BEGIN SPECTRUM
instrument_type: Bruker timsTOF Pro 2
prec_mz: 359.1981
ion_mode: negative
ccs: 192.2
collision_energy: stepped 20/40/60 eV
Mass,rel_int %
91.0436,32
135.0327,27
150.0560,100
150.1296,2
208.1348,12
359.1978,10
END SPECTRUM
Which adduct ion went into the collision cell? [M-H]-
What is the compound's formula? C20H28N2O4
Substructures: ester; amide; methoxy; benzene ring
Can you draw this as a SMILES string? COC(=O)c1cccc(NC(=O)C2(CC(=O)NC(C)(C)C)CCCC2)c1
